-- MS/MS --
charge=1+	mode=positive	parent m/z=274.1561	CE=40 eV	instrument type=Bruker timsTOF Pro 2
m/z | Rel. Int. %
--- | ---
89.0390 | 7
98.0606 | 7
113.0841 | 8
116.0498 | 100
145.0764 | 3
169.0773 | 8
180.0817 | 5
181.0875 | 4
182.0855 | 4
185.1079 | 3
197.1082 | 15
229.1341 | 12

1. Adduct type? [M+H]+
2. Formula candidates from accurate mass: C12H20FN3O3 (-0.2 ppm), C15H19N3O2 (+4.0 ppm), C12H23ClF3N (+6.3 ppm); 14 CHNOPSFCl formulas within 10 ppm
3. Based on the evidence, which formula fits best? C15H19N3O2
4. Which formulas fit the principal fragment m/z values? 229.1341 C14H17N2O+; 197.1082 C13H13N2+; 169.0773 C11H9N2+; 116.0498 C8H6N+; 113.0841 C6H11NO+
5. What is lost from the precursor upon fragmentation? CH3NO (formamide (or NH3 + CO)) to 229.1341
6. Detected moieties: amide; methoxy; tertiary amine; nitrile; benzene ring; pyrrolidine
7. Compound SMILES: COCC1(C(N)=O)CCCN1Cc1ccccc1C#N
